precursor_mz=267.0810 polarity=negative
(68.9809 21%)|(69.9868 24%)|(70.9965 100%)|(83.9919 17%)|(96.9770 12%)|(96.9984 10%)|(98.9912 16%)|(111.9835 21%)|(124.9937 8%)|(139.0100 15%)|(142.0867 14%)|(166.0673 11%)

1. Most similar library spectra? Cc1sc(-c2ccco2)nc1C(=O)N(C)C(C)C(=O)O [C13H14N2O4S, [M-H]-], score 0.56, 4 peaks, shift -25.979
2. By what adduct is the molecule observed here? [M-H]-
3. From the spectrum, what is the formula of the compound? C12H16N2O3S
4. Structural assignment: C(=O)(O)CC1CCN(C(=O)Cc2cscn2)CC1
5. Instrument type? Bruker timsTOF Pro 2
6. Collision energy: 60 eV
7. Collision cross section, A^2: 163.9
